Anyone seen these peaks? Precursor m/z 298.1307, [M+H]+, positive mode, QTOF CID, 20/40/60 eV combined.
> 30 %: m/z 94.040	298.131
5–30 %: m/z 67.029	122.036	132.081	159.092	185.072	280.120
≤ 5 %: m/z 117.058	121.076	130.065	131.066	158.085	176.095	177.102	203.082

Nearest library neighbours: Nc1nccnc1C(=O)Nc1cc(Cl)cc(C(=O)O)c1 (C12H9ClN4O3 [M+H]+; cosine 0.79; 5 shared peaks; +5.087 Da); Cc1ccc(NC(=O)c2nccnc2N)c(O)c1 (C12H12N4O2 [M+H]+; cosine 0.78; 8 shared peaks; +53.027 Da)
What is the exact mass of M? 297.1226
Which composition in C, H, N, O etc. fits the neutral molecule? C15H15N5O2
Which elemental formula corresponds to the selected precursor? C15H16N5O2+
For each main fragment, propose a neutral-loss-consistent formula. 280.120 C15H14N5O+, 122.036 C5H4N3O+, 94.040 C4H4N3+
What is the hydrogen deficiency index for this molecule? 11
Which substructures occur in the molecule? amide; lactam; benzene ring
What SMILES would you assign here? Nc1nccnc1C(=O)Nc1ccc2c(c1)CCCC(=O)N2
